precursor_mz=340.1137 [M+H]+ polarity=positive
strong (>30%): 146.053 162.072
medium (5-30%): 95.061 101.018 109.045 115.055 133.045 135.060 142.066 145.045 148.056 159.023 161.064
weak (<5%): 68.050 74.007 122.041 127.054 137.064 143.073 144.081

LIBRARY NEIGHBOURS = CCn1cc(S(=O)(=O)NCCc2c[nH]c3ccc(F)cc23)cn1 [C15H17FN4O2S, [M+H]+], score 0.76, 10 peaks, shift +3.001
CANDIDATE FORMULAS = C17H22ClNO2S (+1.3 ppm), C15H18FN3O3S (+3.3 ppm), C9H19FN7O2PS (+6.4 ppm), C12H20ClF2N5S (-9.4 ppm), C15H15F2N3O4 (+9.9 ppm); 74 CHNOPSFCl formulas within 10 ppm
FORMULA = C15H18FN3O3S
PRECURSOR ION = C15H19FN3O3S+
FRAGMENTS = 162.072 C10H9FN+, 146.053 C10H7F+, 135.060 C9H8F+
RDBE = 8
GROUPS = alcohol, sulfonamide, benzene ring, pyrrolidine, imidazole, aryl fluoride
SMILES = Cc1nc(S(=O)(=O)N2CC(O)CC2c2ccc(F)cc2)cn1C
INSTRUMENT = Bruker timsTOF Pro 2
COLLISION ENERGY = 60 eV
CCS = 169.9
